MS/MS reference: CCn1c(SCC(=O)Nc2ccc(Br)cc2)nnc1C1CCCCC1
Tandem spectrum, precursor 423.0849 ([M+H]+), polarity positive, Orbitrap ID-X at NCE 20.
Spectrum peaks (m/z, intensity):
# TALL
423.084 [C18H24BrN4OS+]
# MEDIUM
252.116 [C12H18N3OS+]
# SHORT
212.039, 227.064
